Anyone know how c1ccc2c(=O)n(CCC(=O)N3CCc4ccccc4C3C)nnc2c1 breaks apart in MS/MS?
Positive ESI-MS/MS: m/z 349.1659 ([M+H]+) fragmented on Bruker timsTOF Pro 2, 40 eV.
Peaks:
202.1224 10 (C13H16NO+) / 174.0936 5 / 174.0877 3 / 146.0976 16 (C10H12N+) / 146.0606 3 (C9H8NO+) / 132.0795 6 (C9H10N+) / 131.0858 100 (C10H11+) / 130.0639 8 (C9H8N+) / 129.0699 12 (C10H9+) / 121.0275 6 / 116.0617 6 (C9H8+) / 91.0554 37 (C7H7+)
